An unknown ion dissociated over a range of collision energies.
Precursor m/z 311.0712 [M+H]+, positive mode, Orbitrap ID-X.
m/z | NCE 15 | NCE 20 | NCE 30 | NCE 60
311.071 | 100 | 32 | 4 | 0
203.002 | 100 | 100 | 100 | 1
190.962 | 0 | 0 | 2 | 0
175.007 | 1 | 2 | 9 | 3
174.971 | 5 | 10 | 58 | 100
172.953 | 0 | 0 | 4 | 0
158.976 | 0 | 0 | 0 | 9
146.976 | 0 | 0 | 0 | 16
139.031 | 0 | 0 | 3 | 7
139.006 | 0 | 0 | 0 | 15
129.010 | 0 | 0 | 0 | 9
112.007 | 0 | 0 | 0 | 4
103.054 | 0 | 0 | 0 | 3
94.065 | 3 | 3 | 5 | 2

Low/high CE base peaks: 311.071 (C15H17Cl2N2O+) / 174.971 (C7H5Cl2O+).
- Product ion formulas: 203.002 C9H9Cl2O+, 174.971 C7H5Cl2O+, 146.976 C6H5Cl2+
- Formula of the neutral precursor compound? C15H16Cl2N2O
- Structure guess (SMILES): CCOc1c(Cl)cc(Cl)cc1CNCc1cccnc1
